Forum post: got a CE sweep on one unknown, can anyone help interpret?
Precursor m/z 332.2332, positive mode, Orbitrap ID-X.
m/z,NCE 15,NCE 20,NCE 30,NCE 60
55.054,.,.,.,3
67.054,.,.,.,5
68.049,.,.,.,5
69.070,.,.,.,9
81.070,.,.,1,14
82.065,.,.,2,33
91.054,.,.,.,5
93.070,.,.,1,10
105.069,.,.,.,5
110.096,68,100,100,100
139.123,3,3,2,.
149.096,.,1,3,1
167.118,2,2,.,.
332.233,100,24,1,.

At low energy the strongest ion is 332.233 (C19H30N3O2+), but at high energy 110.096 (C7H12N+) outgrows it.
1. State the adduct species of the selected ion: [M+H]+
2. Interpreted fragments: 110.096 C7H12N+, 93.070 C7H9+, 82.065 C5H8N+, 81.070 C6H9+
3. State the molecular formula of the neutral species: C19H29N3O2
4. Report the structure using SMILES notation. CCOCc1ccc(CNC(=O)CNC2CCNC23CCC3)cc1
